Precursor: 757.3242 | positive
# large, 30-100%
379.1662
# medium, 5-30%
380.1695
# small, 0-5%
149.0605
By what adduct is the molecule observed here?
[2M+H]+
Neutral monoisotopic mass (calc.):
378.1580
Suggest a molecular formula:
C22H22N2O4
What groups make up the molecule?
amide, benzene ring, pyridine
Give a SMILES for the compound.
CCN(Cc1ccc2c(c1)OCCO2)C(=O)Cn1ccc(=O)c2ccccc21
Title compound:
N-[(2,3-dihydro-1,4-benzodioxin-6-yl)methyl]-N-ethyl-2-(4-oxo-1,4-dihydroquinolin-1-yl)acetamide
Instrument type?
Bruker timsTOF Pro 2
Which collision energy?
stepped 20/40/60 eV
CCS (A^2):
286.7
